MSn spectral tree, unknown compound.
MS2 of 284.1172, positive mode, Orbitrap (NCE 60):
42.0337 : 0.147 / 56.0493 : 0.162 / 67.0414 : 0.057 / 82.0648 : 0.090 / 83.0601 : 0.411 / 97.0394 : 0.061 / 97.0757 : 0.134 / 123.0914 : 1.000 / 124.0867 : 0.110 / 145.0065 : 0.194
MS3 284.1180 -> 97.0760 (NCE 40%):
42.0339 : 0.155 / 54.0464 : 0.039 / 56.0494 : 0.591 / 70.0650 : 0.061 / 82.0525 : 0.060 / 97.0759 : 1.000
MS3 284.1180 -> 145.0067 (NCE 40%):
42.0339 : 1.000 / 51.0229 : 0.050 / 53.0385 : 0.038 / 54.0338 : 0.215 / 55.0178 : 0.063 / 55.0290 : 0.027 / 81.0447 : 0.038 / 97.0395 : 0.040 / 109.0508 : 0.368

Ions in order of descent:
C11H18N5O2S+ -(C6H9N3O2S)-> C5H9N2+
C11H18N5O2S+ -(C7H13N3)-> C4H5N2O2S+
Adduct	[M+H]+
Formula	C11H17N5O2S
Smiles	Cc1c(C(C)NS(=O)(=O)c2cnn(C)c2)cnn1C
Name	N-[1-(1,5-dimethyl-1H-pyrazol-4-yl)ethyl]-1-methyl-1H-pyrazole-4-sulfonamide
